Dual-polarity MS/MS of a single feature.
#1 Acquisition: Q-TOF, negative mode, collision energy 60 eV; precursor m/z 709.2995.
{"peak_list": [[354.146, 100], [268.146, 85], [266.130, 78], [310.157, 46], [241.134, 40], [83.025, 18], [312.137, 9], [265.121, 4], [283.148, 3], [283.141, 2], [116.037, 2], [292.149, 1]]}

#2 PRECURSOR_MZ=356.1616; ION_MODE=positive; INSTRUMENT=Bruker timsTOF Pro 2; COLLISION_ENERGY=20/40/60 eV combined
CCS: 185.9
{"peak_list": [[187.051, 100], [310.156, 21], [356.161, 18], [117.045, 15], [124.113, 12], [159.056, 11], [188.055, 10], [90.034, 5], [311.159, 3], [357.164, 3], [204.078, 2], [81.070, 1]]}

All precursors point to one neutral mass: 355.1534 from 709.2995 as [2M-H]-; 355.1543 from 356.1616 as [M+H]+.
{"formula": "C19H21N3O4", "fragments": "from the [M+H]+ precursor, 310.156 C18H20N3O2+; 187.051 C10H7N2O2+; 159.056 C9H7N2O+; 124.113 C8H14N+; 117.045 C7H5N2+", "smiles": "Cc1nc(-c2cccc(C(=O)N3C(C(=O)O)CC4CCCCC43)c2)no1"}
